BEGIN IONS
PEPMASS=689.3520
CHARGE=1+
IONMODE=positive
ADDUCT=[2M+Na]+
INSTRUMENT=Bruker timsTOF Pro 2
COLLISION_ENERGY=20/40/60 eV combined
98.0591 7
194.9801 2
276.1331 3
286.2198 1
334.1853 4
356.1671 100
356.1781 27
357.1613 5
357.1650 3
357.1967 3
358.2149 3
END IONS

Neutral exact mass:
333.1801
What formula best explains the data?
C16H23N5O3
Give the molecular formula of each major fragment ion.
276.1331 C12H19N3NaO3+, 98.0591 C5H8NO+
Which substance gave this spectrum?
3,5-dimethyl-N-{[(2S,3S)-4-methyl-3-(1-methyl-1H-pyrazol-5-yl)morpholin-2-yl]methyl}-1,2-oxazole-4-carboxamide
SMILES:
Cc1noc(C)c1C(=O)NCC1OCCN(C)C1c1ccnn1C
